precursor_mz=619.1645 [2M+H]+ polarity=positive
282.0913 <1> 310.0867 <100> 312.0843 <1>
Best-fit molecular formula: C13H15N3O4S. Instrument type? Bruker timsTOF Pro 2. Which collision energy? 20 eV. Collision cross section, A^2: 230.6.
